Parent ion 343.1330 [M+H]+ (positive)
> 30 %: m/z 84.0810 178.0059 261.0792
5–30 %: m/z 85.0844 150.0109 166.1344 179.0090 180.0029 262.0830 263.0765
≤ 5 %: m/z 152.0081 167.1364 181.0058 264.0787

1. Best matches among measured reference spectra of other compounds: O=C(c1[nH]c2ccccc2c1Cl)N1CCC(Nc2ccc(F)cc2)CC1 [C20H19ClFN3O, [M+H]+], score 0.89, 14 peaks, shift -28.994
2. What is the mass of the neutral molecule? 342.1247
3. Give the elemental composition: C18H19ClN4O
4. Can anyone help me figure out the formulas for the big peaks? 261.0792 C14H14ClN2O+; 178.0059 C9H5ClNO+; 84.0810 C5H10N+
5. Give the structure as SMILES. Cc1cnn(CC2CCCN2C(=O)c2c[nH]c3cc(Cl)ccc23)c1
6. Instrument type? Bruker timsTOF Pro 2
7. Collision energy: 40 eV
8. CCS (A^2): 184.7
